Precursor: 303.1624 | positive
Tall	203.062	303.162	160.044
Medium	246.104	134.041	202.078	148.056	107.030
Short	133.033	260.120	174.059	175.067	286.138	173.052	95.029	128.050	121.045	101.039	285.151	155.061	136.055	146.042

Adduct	[M+H]+
Neutral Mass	302.1543
Candidate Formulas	C15H26O4S (-0.2 ppm), C16H19FN4O (+2.8 ppm), C19H18N4 (+6.5 ppm), C9H16F2N10 (+7.9 ppm); 22 CHNOPSFCl formulas within 10 ppm
Formula	C16H19FN4O
Precursor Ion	C16H20FN4O+
Fragments	260.120 C14H15FN3O+; 246.104 C13H13FN3O+; 203.062 C11H8FN2O+; 202.078 C11H9FN3+; 160.044 C9H5FN2+
Smiles	Cc1cc(C(=O)N2CCNC(C)C2)nn1-c1ccc(F)cc1
Name	(3R)-1-[1-(4-fluorophenyl)-5-methyl-1H-pyrazole-3-carbonyl]-3-methylpiperazine
Instrument	Bruker timsTOF Pro 2
Collision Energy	20/40/60 eV combined
Ccs	171.9
